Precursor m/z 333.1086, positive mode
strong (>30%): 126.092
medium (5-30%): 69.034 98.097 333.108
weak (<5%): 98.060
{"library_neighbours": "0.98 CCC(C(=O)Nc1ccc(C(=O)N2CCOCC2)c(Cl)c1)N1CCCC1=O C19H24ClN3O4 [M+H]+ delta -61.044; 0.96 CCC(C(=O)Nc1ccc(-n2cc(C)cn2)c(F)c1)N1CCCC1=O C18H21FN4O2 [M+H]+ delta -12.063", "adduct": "[M+H]+", "neutral_mass": "332.1006", "candidate_formulas": "C9H13F5N6O2 (-2.1 ppm), C14H18F2N2O3S (+2.1 ppm), C11H25ClN2O3S2 (+5.5 ppm); 79 CHNOPSFCl formulas within 10 ppm", "formula": "C14H18F2N2O3S", "precursor_ion": "C14H19F2N2O3S+", "fragments": "126.092 C7H12NO+, 98.097 C6H12N+, 69.034 C4H5O+", "smiles": "CC(CN1CCCC1=O)Nc1ccc(S(=O)(=O)C(F)F)cc1", "instrument": "Bruker timsTOF Pro 2", "collision_energy": "20/40/60 eV combined", "ccs": "176.9"}
